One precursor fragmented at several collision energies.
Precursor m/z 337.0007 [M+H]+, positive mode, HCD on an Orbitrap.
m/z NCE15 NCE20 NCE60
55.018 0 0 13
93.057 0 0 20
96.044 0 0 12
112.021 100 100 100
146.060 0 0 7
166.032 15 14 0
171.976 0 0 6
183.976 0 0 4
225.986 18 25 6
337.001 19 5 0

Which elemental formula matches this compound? C14H13BrN2OS. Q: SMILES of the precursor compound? O=C(CCSc1ccccn1)Nc1ccc(Br)cc1.
